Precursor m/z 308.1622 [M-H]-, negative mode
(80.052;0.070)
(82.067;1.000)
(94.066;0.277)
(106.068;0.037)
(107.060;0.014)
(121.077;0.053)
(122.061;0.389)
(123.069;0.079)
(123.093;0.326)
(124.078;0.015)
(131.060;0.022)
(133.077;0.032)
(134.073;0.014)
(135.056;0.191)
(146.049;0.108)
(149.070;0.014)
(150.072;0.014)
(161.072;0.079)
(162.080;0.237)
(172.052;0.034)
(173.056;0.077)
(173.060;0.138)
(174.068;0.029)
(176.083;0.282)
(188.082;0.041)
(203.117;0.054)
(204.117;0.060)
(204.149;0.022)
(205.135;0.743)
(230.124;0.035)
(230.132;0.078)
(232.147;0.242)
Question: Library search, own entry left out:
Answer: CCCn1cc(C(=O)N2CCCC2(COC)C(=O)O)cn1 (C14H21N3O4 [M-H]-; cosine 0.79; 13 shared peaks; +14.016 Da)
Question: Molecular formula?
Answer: C15H23N3O4
Question: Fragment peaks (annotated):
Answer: 232.147 C13H18N3O-, 205.135 C12H17N2O-, 176.083 C9H10N3O-, 162.080 C9H10N2O-, 123.093 C7H11N2-, 122.061 C7H8NO-, 94.066 C6H8N-, 82.067 C5H8N-
Question: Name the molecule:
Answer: 2-(methoxymethyl)-1-[1-(2-methylpropyl)-1H-pyrazole-4-carbonyl]pyrrolidine-2-carboxylic acid
Question: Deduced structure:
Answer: COCC1(C(=O)O)CCCN1C(=O)c1cnn(CC(C)C)c1
Question: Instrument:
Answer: Bruker timsTOF Pro 2
Question: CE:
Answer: 40 eV
Question: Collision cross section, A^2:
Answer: 173.0
